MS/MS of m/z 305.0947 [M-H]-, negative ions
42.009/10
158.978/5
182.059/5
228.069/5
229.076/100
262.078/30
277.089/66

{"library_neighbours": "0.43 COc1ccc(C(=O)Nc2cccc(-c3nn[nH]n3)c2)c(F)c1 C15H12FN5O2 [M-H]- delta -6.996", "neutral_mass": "306.1029", "formula": "C16H11FN6", "smiles": "Nc1c(-c2nnnn2-c2ccc(F)cc2)cnc2ccccc12", "instrument": "Orbitrap ID-X", "collision_energy": "NCE 30"}
